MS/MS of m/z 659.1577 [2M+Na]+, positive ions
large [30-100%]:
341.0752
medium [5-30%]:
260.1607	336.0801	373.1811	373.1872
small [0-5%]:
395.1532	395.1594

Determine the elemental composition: C13H16F2N2O3S
Determine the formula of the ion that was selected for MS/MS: C26H32F4N4NaO6S2+
MS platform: Bruker timsTOF Pro 2
Which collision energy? 40 eV
Collision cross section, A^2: 238.8
